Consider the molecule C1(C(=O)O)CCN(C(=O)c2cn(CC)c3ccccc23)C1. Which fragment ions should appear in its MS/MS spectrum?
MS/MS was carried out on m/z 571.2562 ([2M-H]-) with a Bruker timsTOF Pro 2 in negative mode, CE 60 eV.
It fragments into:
strong (>30%): 144.0818 [C10H10N-] 187.0882 [C11H11N2O-] 241.1350 [C15H17N2O-] 285.1243 [C16H17N2O3-]
medium (5-30%): 116.0498 [C8H6N-] 213.1033 [C13H13N2O-]
weak (<5%): 142.0658 [C10H8N-]
CCS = 229.2
